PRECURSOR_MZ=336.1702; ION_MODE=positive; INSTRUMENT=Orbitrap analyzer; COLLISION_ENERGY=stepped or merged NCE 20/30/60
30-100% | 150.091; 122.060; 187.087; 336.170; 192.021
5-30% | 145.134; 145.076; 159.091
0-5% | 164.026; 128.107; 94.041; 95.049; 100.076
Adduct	[M+H]+
Formula	C20H21N3O2
Smiles	c12cc(C)ccc1nc(C1CC(=O)N(c3ccc(OCC)cc3)C1)[nH]2
